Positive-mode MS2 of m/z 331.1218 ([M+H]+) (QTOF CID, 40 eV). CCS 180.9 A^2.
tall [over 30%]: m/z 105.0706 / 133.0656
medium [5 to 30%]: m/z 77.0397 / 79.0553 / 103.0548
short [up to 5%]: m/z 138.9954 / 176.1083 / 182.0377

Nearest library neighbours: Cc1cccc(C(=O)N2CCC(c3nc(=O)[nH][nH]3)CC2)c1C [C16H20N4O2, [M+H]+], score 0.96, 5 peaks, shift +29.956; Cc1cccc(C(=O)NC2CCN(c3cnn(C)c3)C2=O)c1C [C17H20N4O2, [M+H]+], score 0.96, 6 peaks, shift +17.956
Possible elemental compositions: C16H24ClO3P (-1.9 ppm), C18H19ClN2O2 (+3.1 ppm), C17H19N2O3P (+3.6 ppm), C15H23Cl2F3 (+4.9 ppm); 65 CHNOPSFCl formulas within 10 ppm
Neutral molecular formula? C18H19ClN2O2
Write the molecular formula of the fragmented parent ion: C18H20ClN2O2+
Inferred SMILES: Cc1ccc(C)c(C(=O)NCCNC(=O)c2ccccc2Cl)c1
